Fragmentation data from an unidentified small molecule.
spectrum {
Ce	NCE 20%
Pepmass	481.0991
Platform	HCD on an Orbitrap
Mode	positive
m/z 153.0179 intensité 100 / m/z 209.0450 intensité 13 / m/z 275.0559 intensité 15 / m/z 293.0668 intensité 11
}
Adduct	[M+H]+
Neutral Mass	480.0904
Fragments	293.0668 C14H13O7+; 275.0559 C14H11O6+; 209.0450 C10H9O5+
Formula	C21H20O13
Np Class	Shikimates and Phenylpropanoids > Coumarins > Isocoumarins
Groups	ester; lactone; phenol; alcohol; methoxy; benzene ring
Name	11-o-Galloylbergenin
Smiles	COc1c(O)cc2c(c1O)C1OC(COC(=O)c3cc(O)c(O)c(O)c3)C(O)C(O)C1OC2=O
Reported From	Peltophorum africanum, Mallotus japonicus, Lotus japonicus, among others
